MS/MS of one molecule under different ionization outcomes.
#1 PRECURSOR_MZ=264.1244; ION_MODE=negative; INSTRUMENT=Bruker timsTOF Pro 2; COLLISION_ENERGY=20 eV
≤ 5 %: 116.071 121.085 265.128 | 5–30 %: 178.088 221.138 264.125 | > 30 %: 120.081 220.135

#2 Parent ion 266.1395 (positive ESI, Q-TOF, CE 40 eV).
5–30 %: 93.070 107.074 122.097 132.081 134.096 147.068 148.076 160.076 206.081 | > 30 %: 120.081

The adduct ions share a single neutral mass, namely 265.1317 from 264.1244 as [M-H]-, 265.1322 from 266.1395 as [M+H]+.
What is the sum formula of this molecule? C14H19NO4
Top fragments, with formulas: from the [M+H]+ precursor, 206.081 C11H12NO3+, 160.076 C10H10NO+, 132.081 C9H10N+, 122.097 C8H12N+, 120.081 C8H10N+
Structure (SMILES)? Cc1cc(C)c(C(=O)O)cc1NC(=O)COC(C)C
